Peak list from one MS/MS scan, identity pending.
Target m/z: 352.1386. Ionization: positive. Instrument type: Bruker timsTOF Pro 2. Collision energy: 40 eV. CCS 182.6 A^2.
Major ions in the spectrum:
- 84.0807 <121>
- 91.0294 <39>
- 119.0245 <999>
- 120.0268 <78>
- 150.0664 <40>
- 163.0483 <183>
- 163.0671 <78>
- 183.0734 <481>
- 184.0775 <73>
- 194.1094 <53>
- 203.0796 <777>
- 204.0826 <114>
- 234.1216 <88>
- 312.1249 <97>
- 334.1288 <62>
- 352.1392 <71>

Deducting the [M+H]+ adduct from the precursor gives 352.1386 - 1.0073 = 351.1313 Da.
66 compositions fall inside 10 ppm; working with C16H16F3N5O (+1.8 ppm; RDBE 10).
Assigned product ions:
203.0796 C9H10F3N2+, loss of C7H7N3O
183.0734 C9H9F2N2+, loss of C7H8FN3O
163.0483 C6H6F3N2+, loss of C10H11N3O
119.0245 C6H3N2O+, loss of C10H14F3N3
84.0807 C5H10N+, loss of C11H7F3N4O
Fragment-to-structure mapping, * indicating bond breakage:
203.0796 *CC1CCc2nc(C(F)(F)F)cn2C1
119.0245 *C(=O)c1c[nH]c(C#N)c1
Spectrum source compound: c1(C(=O)N(C)CC2CCc3nc(C(F)(F)F)cn3C2)c[nH]c(C#N)c1, C16H16F3N5O.
